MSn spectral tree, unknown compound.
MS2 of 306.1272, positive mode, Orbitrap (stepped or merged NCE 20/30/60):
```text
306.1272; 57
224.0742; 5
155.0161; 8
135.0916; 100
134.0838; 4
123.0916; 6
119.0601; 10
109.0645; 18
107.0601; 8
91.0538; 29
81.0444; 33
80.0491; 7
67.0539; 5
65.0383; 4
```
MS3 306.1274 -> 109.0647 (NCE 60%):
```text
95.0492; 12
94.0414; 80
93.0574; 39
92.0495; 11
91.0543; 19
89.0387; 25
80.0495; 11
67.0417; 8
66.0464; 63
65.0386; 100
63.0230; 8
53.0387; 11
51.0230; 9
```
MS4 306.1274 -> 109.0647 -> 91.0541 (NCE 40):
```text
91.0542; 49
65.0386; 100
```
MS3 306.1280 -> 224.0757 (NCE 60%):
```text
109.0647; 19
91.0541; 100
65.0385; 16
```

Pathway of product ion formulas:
C15H20N3O2S+ -(C4H6N2)-> C11H14NO2S+
- What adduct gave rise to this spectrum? [M+H]+
- Which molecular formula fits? C15H19N3O2S
- Give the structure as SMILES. Cc1cccc(S(=O)(=O)N2CCCCC2c2ccn[nH]2)c1
